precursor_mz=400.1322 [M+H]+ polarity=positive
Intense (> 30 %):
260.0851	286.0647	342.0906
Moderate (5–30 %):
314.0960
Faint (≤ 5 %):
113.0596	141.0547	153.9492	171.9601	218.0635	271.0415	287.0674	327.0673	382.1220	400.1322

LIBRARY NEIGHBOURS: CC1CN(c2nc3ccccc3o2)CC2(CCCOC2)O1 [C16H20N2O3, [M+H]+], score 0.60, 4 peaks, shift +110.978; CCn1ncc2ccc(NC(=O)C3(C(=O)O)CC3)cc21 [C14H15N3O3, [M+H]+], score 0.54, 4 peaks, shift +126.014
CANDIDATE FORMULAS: C12H25N5O6S2 (+0.7 ppm), C20H21N3O4S (-0.9 ppm), C11H20F3N9S2 (+3.5 ppm), C12H20ClF2N7O4 (+4.0 ppm), C11H20F2N7O5P (+4.4 ppm); 78 CHNOPSFCl formulas within 5 ppm
FORMULA: C20H21N3O4S
FRAGMENTS: 342.0906 C17H16N3O3S+; 286.0647 C14H12N3O2S+; 260.0851 C13H14N3OS+
SMILES: COc1ccc2[nH]c(C)c(-c3csc(NC(=O)C4CC(=O)OC4(C)C)n3)c2c1
INSTRUMENT: Orbitrap ID-X
COLLISION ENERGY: 30% (normalized)
